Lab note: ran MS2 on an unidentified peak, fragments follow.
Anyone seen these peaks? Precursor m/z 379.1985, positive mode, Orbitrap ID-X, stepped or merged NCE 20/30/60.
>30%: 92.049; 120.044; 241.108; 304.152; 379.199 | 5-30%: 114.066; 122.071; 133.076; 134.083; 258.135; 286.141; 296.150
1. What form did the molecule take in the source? [M+H]+
2. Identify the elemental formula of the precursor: C19H23N8O+
3. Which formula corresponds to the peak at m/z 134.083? C8H10N2+
4. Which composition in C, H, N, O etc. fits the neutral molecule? C19H22N8O
5. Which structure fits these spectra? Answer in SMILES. Cc1nc(CN2CCN(c3ccc(C(=O)Nc4ccccc4)nn3)CC2)n[nH]1
